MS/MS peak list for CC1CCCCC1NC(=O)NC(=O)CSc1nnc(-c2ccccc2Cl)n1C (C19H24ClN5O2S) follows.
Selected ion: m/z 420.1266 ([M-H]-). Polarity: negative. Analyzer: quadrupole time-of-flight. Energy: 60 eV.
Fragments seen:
>30%:
192.0333 [C9H7ClN3-]; 224.0060 [C9H7ClN3S-]
5-30%:
180.9755; 207.0439; 208.9824
Collision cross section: 201.6
